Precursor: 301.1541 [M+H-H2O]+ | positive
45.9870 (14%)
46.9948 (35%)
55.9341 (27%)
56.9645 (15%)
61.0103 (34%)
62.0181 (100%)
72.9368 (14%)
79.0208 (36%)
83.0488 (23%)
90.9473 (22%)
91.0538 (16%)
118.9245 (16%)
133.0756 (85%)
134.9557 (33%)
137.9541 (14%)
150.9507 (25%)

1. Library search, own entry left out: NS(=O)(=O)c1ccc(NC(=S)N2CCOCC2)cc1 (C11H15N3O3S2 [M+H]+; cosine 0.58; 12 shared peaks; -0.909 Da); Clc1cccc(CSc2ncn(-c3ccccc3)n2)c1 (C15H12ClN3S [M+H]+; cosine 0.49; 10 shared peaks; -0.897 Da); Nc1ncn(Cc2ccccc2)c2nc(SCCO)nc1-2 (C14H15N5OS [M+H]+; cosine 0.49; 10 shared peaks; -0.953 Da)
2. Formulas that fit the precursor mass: C17H22N2O4 (-1.8 ppm), C8H24FN6O4P (-2.1 ppm), C17H28ClFS (-3.3 ppm); 18 CHNOPSFCl formulas within 5 ppm
3. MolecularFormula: C17H22N2O4
4. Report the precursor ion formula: C17H21N2O3+
5. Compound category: Indoles and derivatives
6. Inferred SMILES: C(=O)(CC(C)(C)CC(=O)O)Nc1ccc2c(c1)CCN2C(C)=O
7. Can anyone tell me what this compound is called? 5-[(1-acetyl-2,3-dihydro-1H-indol-5-yl)amino]-3,3-dimethyl-5-oxopentanoic acid
8. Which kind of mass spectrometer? Orbitrap ID-X
9. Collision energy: 60% (normalized)
